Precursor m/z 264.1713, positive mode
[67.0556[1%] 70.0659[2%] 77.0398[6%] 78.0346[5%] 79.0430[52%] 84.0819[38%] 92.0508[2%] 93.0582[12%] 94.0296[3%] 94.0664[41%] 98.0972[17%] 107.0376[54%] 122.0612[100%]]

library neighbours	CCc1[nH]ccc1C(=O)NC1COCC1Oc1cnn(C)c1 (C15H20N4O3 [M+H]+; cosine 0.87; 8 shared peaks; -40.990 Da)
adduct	[M+H]+
formula	C14H21N3O2
smiles	CCc1[nH]ccc1C(=O)N(C)C1CCCCNC1=O
instrument	Bruker timsTOF Pro 2
collision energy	60 eV
